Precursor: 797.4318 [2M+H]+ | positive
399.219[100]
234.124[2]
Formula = C22H27FN4O2
Groups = amide, lactam, benzene ring, pyrazole, aryl fluoride
Smiles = CCN1C(=O)CCC(C(=O)N2CCc3cc(F)cc(C)c3C2)C1c1cnn(C)c1
Instrument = Bruker timsTOF Pro 2
Collision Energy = 20 eV
Ccs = 289.0
